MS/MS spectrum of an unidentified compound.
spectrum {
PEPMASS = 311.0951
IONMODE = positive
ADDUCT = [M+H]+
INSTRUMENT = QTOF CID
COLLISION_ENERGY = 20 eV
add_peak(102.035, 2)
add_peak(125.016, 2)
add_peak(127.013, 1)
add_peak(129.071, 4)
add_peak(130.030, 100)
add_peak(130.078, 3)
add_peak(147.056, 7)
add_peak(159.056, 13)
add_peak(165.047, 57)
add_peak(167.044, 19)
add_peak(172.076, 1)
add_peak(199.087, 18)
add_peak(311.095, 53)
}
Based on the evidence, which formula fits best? C18H15ClN2O
2D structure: c1(C2CCCN2C(=O)c2ccc(C#N)cc2)ccc(Cl)cc1
